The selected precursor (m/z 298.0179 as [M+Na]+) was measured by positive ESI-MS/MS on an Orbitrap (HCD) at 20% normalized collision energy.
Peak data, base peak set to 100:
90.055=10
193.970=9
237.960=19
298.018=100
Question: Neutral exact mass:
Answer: 275.0286
Question: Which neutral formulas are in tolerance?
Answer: C10H13NO4S2 (+0.3 ppm), C13H10ClN3S (+1.0 ppm), C8H13ClF2NO3P (-1.0 ppm), C11H12ClFNO2P (+3.1 ppm), C11H9N5S2 (-4.6 ppm); 20 CHNOPSFCl formulas within 5 ppm
Question: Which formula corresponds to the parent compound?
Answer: C10H13NO4S2
Question: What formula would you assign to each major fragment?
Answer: 237.960 C7H5NNaO3S2+, 193.970 C6H5NNaOS2+
Question: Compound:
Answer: 1-(thiophene-2-sulfonyl)piperidine-2-carboxylic acid
Question: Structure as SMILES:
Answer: O=C(O)C1CCCCN1S(=O)(=O)c1cccs1
